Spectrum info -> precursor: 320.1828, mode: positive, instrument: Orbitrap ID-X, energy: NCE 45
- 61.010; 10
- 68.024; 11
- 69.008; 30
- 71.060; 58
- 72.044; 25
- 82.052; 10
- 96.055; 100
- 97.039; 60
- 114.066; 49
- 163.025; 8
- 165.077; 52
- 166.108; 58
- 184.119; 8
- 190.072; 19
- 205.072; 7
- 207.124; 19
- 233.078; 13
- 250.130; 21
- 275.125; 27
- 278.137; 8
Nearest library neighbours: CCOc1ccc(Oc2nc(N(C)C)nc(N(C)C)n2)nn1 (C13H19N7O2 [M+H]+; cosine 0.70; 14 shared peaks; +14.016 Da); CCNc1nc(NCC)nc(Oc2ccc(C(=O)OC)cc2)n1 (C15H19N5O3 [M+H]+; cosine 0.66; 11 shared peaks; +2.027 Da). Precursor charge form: [M+H]+. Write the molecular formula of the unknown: C14H21N7O2. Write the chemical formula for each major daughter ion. 278.137 C11H16N7O2+, 275.125 C12H15N6O2+, 233.078 C9H9N6O2+, 184.119 C7H14N5O+, 166.108 C7H12N5+, 165.077 C7H9N4O+, 97.039 C4H5N2O+, 82.052 C4H6N2+. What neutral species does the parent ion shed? C3H6 (propene) to 278.137; C2H7N (dimethylamine or ethylamine) to 275.125. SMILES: CCCOc1ccc(Oc2nc(NCC)nc(N(C)C)n2)nn1.
